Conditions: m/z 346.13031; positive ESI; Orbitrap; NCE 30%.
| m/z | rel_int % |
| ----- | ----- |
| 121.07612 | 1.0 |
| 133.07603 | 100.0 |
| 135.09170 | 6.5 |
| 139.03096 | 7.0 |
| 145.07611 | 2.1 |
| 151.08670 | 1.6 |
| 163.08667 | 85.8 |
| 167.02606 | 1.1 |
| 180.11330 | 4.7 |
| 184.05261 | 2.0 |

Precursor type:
[M+H]+
Calc. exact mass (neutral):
345.1244
Base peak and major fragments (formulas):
180.11330 C9H14N3O+, 163.08667 C9H11N2O+, 139.03096 C8H8Cl+, 135.09170 C8H11N2+, 133.07603 C8H9N2+
Neutral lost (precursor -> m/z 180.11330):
C9H7ClO
Proposed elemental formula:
C18H20ClN3O2
Rings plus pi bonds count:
10
Structural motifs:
amide, benzene ring, pyrimidine, aryl chloride
Compound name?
3-(3-chlorophenyl)-N-[4-(pyrimidin-2-yl)oxan-4-yl]propanamide
2D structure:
O=C(CCc1cccc(Cl)c1)NC1(c2ncccn2)CCOCC1
